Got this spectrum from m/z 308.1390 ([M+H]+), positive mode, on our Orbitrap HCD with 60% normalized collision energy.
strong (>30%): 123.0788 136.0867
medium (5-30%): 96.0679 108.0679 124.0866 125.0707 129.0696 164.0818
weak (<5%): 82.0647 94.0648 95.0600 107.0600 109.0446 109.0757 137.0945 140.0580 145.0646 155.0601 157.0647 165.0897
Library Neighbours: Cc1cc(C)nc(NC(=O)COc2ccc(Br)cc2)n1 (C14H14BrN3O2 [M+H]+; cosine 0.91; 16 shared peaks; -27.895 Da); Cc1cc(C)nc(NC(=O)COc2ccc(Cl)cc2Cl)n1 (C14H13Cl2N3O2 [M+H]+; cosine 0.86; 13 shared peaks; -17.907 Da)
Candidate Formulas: C18H17N3O2 (-1.2 ppm), C9H19FN7O2P (-1.5 ppm), C11H14FN9O (+3.9 ppm), C13H20F3N3S (-4.2 ppm); 16 CHNOPSFCl formulas within 5 ppm
Formula: C18H17N3O2
Smiles: Cc1cc(C)nc(NC(=O)COc2ccc3ccccc3c2)n1
